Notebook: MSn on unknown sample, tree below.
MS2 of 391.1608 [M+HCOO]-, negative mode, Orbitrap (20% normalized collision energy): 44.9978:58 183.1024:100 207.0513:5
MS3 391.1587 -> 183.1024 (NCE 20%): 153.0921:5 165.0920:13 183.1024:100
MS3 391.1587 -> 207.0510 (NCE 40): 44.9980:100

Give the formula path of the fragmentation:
C17H27O10- -(C7H12O7)-> C10H15O3-
C17H27O10- -(C10H16O3)-> C7H11O7-
FORMULA: C16H26O8
SMILES: C(=O)(OC1OC(CO)C(O)C(O)C1O)C(C)=CCCC(C)=CCO
NAME: [(2S,3R,4S,5S,6R)-3,4,5-trihydroxy-6-(hydroxymethyl)oxan-2-yl] (2E,6E)-8-hydroxy-2,6-dimethylocta-2,6-dienoate
